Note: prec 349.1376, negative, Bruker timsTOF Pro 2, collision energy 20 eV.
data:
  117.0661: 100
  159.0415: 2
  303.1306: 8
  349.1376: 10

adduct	[M+HCOO]-
formula	C14H19F3N2O2
smiles	C(O)C(C)NC(=O)NC(C)Cc1ccccc1C(F)(F)F
name	3-(1-hydroxypropan-2-yl)-1-{1-[2-(trifluoromethyl)phenyl]propan-2-yl}urea
